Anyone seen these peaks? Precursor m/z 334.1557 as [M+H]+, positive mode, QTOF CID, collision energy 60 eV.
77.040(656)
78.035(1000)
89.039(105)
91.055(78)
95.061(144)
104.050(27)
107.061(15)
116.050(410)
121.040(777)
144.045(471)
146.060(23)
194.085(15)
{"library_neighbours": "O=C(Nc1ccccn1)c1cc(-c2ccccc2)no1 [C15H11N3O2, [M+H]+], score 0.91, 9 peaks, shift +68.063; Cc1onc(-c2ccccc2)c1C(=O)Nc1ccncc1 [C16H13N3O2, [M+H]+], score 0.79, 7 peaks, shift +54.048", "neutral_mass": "333.1477", "candidate_formulas": "C13H19N9S (0.0 ppm), C8H22F2N7O3P (-1.7 ppm), C20H19N3O2 (+2.1 ppm), C12H23F4N3OS (-4.1 ppm); 48 CHNOPSFCl formulas within 10 ppm", "formula": "C20H19N3O2", "fragments": "144.045 C9H6NO+, 121.040 C6H5N2O+, 116.050 C8H6N+, 95.061 C5H7N2+, 78.035 C5H4N+, 77.040 C6H5+", "name": "N-cyclopentyl-3-phenyl-N-(pyridin-2-yl)-1,2-oxazole-5-carboxamide", "smiles": "O=C(c1cc(-c2ccccc2)no1)N(c1ccccn1)C1CCCC1"}
